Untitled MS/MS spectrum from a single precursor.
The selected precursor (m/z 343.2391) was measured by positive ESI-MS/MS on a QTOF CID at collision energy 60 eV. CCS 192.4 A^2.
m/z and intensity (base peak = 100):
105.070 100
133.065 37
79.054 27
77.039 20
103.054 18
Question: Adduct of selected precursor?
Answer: [M+H]+
Question: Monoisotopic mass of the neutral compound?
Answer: 342.2307
Question: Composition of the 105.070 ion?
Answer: C8H9+
Question: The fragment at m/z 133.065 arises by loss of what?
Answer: C12H22N2O
Question: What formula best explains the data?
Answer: C21H30N2O2
Question: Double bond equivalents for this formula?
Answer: 8
Question: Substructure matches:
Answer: amide, benzene ring, piperidine
Question: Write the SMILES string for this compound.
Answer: Cc1ccc(C(=O)N2CCC(NC(=O)C3CCCCC3)CC2)c(C)c1
